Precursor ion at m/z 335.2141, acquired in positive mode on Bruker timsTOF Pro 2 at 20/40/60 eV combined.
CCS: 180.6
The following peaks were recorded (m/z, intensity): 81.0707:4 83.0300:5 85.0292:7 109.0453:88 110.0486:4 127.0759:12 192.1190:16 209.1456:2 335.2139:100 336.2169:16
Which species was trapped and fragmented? [M+H]+. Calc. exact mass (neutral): 334.2057. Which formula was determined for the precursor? C19H28FN2O2+. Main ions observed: 192.1190 C12H15FN+, 127.0759 C7H11O2+, 109.0453 C7H6F+, 85.0292 C4H5O2+, 81.0707 C6H9+. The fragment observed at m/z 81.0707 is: C6H9+. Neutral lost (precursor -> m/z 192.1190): C7H13NO2. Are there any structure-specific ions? 109.0453 = fluorobenzyl. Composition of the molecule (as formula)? C19H27FN2O2. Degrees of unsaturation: 7. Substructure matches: amide, tertiary amine, benzene ring, piperidine, aryl fluoride. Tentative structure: O=C(CCC1CCCO1)NC1CCN(Cc2ccc(F)cc2)CC1.
